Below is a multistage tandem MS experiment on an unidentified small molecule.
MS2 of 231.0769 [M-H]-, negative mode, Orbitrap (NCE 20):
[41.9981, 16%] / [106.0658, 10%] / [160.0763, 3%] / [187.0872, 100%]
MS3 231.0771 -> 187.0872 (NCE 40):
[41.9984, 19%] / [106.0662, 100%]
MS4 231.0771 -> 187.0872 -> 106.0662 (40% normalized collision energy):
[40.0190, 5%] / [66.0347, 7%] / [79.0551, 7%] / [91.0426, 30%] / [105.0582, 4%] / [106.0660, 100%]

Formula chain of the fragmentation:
C12H11N2O3- -(CO2)-> C11H11N2O- -(C4H3NO)-> C7H8N-
Formula	C12H12N2O3
Smiles	Cc1cccc(N2N=C(C(=O)O)CCC2=O)c1
